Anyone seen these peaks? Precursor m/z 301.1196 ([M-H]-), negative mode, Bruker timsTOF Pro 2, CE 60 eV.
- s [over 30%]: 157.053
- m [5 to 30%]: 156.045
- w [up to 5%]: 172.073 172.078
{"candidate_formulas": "C16H18N2O4 (+0.7 ppm), C8H23ClN6O2S (-7.6 ppm), C10H23ClN2O6 (+8.0 ppm); 41 CHNOPSFCl formulas within 10 ppm", "formula": "C16H18N2O4", "precursor_ion": "C16H17N2O4-", "smiles": "COc1ccc2cc(C(=O)NC(C)CC(=O)O)c(C)nc2c1"}
